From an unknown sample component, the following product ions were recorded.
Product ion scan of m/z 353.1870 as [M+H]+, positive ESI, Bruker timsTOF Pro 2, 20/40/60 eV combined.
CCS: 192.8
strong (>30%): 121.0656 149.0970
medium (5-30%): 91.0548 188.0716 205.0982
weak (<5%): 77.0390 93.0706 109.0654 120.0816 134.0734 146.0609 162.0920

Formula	C21H24N2O3
Smiles	CCC(NC(=O)c1ccc2c(c1)CCN2C(C)=O)c1ccc(OC)cc1
